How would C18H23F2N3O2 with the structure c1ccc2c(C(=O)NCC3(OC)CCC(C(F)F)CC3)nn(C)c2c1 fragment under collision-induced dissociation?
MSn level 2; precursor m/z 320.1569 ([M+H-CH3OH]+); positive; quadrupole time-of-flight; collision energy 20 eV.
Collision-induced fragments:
strong (>30%): 159.056 [C9H7N2O+] 176.082 [C9H10N3O+] 320.158 [C17H20F2N3O+]
medium (5-30%): 125.077 145.083 [C8H11F2+]
